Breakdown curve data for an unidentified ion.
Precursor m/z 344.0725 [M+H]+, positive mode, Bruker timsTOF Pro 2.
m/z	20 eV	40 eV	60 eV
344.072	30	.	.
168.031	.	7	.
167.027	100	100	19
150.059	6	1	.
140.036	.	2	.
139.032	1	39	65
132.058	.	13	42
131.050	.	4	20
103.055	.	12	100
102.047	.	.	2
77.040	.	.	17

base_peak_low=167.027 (C9H8ClO+); base_peak_high=103.055 (C8H7+)
Peak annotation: 167.027 C9H8ClO+, 139.032 C8H8Cl+, 131.050 C9H7O+, 103.055 C8H7+, 77.040 C6H5+. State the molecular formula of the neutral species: C15H18ClNO4S. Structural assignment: c1(Cl)ccc2c(c1)C(C(=O)NC1CCS(=O)(=O)CC1)CCO2. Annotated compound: 6-chloro-N-(1,1-dioxo-1lambda6-thian-4-yl)-3,4-dihydro-2H-1-benzopyran-4-carboxamide.
